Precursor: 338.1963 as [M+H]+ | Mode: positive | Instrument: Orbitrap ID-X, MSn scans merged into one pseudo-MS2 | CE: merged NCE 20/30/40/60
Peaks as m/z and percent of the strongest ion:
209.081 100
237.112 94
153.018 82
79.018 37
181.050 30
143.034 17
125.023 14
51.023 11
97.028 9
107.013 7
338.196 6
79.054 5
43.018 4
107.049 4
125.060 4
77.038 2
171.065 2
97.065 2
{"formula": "C18H27NO5", "smiles": "CCOc1cc(C(=O)NCC2CCCO2)cc(OCC)c1OCC"}
